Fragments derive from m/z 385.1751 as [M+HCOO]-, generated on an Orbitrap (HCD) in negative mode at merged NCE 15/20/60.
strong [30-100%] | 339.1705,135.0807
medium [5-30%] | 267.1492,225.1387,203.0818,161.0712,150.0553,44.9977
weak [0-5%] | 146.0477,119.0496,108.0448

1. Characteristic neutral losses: CH2O2 (formic acid from the adduct) to 339.1705
2. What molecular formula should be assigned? C20H24N2O3
3. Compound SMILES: CC(=O)Nc1cccc(NC(=O)C(C)Oc2ccc(C(C)C)cc2)c1
